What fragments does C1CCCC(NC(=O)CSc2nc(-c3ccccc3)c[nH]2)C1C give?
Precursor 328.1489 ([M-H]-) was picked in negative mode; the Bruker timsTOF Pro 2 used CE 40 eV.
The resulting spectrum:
Tall [30-100%] at m/z 174.026.
Medium [5-30%] at m/z 187.034,215.029.
Short [0-5%] at m/z 147.014,173.017,189.050.
Collision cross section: 180.2
